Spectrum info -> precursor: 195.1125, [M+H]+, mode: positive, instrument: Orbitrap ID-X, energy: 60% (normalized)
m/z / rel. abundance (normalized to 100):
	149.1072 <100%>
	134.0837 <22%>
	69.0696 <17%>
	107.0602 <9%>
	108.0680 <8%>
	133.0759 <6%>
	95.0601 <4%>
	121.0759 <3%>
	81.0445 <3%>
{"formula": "C10H14N2O2", "smiles": "CC1CCCn2c(CC(=O)O)cnc21"}
